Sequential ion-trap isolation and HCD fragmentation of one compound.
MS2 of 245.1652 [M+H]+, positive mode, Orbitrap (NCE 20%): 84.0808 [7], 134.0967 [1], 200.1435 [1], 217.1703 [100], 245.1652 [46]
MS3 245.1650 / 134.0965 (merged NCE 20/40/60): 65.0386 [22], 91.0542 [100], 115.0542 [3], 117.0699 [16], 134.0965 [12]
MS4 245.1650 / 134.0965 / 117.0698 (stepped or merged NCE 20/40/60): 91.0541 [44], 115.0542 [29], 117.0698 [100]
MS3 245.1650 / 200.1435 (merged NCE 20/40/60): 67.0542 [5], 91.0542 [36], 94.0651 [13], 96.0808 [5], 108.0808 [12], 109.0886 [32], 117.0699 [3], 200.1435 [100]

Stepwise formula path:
C15H21N2O+, minus C6H9NO gives C9H12N+, minus H3N gives C9H9+
C15H21N2O+, minus CH3NO gives C14H18N+
{"formula": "C15H20N2O", "class": "Carboxylic acids and derivatives / Amino acids, peptides, and analogues", "smiles": "O=C1NC(Cc2ccccc2)CN2CCCCC12", "name": "Verruculotoxin", "reported_from": "Talaromyces verruculosus"}
